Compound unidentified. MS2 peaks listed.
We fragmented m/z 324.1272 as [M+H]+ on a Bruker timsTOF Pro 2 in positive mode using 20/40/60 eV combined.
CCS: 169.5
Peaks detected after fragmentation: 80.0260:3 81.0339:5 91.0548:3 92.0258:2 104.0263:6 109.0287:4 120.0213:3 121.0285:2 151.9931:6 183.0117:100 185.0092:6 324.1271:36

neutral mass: 323.1191
precursor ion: C16H22NO4S+
fragments: 183.0117 C8H7O3S+; 151.9931 C7H4O2S+; 109.0287 C6H5O2+; 104.0263 C7H4O+; 81.0339 C5H5O+
formula: C16H21NO4S
rdbe: 7
groups: amide, benzene ring, pyrrolidine
smiles: CS(=O)(=O)c1ccccc1C(=O)N1CCC2(CCCOC2)C1
name: 2-(2-methanesulfonylbenzoyl)-7-oxa-2-azaspiro[4.5]decane
